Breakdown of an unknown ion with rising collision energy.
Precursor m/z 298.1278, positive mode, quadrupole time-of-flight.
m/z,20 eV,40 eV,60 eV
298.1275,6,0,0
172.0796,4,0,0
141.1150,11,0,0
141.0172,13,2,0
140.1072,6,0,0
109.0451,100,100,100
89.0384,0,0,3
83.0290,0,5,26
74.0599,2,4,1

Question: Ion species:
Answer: [M+H]+
Question: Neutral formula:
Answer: C15H20FNO2S
Question: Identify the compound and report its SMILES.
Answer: CC(C(=O)NC1CCCC1)S(=O)Cc1ccc(F)cc1
